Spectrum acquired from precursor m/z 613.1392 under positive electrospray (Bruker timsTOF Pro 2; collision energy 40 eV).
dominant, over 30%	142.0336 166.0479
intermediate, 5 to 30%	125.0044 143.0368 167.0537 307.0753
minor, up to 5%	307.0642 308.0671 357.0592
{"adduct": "[2M+H]+", "neutral_mass": "306.0650", "formula": "C12H13F3N2O2S", "fragments": "166.0479 C6H7F3NO+", "rdbe": "6", "groups": "amide; lactam; thiophene; trifluoromethyl", "name": "5-methyl-N-[5-oxo-1-(2,2,2-trifluoroethyl)pyrrolidin-3-yl]thiophene-2-carboxamide", "smiles": "Cc1ccc(C(=O)NC2CC(=O)N(CC(F)(F)F)C2)s1"}
